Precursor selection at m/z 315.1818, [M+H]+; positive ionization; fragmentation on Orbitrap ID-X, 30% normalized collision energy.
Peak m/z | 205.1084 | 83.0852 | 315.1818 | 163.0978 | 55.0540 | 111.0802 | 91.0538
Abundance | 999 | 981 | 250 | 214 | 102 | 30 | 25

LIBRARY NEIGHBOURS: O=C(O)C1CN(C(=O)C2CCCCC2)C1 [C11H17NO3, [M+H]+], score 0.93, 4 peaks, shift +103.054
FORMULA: C17H22N4O2
FRAGMENTS: 205.1084 C10H13N4O+; 163.0978 C8H11N4+; 83.0852 C6H11+
SMILES: C1CCC(C(=O)Nc2nc(C)cc(C)c2-c2noc(C)n2)CC1
NAME: N-[4,6-DIMETHYL-3-(5-METHYL-1,2,4-OXADIAZOL-3-YL)PYRIDIN-2-YL]CYCLOHEXANECARBOXAMIDE
